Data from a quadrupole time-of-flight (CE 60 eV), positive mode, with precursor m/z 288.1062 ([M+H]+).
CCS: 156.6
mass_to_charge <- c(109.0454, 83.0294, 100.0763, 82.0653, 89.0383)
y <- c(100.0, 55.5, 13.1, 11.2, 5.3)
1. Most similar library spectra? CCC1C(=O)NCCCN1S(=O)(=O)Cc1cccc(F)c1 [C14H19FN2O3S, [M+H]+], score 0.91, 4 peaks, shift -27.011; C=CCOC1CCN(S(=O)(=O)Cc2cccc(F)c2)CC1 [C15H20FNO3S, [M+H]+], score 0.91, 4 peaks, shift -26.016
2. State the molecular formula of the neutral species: C13H18FNO3S
3. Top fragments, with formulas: 109.0454 C7H6F+, 100.0763 C5H10NO+, 89.0383 C7H5+, 82.0653 C5H8N+
4. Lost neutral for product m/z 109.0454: C6H13NO3S
5. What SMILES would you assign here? c1cc(S(=O)(=O)N2CCC(O)CC2C)c(C)cc1F
6. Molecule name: 1-(4-fluoro-2-methylbenzenesulfonyl)-2-methylpiperidin-4-ol
